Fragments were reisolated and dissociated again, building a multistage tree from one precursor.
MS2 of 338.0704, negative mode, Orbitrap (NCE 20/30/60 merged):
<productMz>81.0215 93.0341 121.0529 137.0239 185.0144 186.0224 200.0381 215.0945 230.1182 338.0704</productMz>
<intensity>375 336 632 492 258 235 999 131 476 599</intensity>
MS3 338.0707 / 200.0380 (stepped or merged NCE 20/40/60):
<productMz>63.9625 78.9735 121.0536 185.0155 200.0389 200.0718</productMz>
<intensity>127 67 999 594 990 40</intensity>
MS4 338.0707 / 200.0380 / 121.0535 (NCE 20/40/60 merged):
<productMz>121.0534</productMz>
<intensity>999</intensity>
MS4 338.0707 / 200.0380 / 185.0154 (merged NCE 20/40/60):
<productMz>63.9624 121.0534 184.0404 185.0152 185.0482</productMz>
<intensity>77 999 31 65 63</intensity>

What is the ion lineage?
C15H16NO6S-, minus C7H6O3 gives C8H10NO3S-, minus CH3O2S gives C7H7NO-
C15H16NO6S-, minus C7H6O3 gives C8H10NO3S-, minus CH3 gives C7H7NO3S-
Q: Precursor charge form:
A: [M-H]-
Q: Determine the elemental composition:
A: C15H17NO6S
Q: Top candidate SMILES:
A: COc1ccc(S(=O)(=O)NCc2cc(C(=O)O)c(C)o2)cc1C
